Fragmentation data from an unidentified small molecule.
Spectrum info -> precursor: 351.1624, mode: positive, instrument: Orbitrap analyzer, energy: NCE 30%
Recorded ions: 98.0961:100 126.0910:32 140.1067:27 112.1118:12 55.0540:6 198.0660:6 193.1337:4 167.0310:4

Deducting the [M+H]+ adduct from the precursor gives 351.1624 - 1.0073 = 350.1551 Da.
Mass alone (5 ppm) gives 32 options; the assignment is C17H20F2N4O2, error -0.9 ppm, RDBE 9.
Formulas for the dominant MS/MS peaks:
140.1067 C8H14NO+, loss of C9H7F2N3O
126.0910 C7H12NO+, loss of C10H9F2N3O
112.1118 C7H14N+, loss of C10H7F2N3O2
98.0961 C6H12N+, loss of C11H9F2N3O2
55.0540 C4H7+, loss of C13H14F2N4O2
Substructures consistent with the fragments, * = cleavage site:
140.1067 *CC(=O)N1CCCCC1C
126.0910 *C(=O)N1CCCCC1C
98.0961 *N1CCCCC1C
Formula C17H20F2N4O2 - structure CC1CCCCN1C(=O)Cn1cc(COc2cc(F)cc(F)c2)nn1.
